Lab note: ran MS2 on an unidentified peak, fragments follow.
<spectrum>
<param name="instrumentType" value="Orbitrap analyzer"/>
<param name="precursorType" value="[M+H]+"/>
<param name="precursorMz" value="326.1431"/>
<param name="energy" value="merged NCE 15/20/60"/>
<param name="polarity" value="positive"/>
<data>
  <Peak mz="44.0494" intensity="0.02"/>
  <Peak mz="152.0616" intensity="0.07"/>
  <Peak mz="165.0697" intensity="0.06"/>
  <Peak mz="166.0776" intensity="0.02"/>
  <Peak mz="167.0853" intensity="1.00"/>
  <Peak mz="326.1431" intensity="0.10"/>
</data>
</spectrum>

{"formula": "C17H19N5S", "smiles": "Cn1nnnc1SCCNCc1ccc(-c2ccccc2)cc1"}
